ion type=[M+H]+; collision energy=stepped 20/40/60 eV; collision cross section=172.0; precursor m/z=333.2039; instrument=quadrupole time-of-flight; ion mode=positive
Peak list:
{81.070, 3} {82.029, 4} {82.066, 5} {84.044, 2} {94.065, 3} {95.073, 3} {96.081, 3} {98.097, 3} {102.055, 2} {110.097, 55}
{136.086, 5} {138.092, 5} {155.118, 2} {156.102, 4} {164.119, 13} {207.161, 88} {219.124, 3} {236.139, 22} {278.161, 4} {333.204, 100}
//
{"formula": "C16H24N6O2", "smiles": "C1(Cn2nc(C)nc2C)CCCN(CC(=O)Nc2cc(C)no2)C1"}
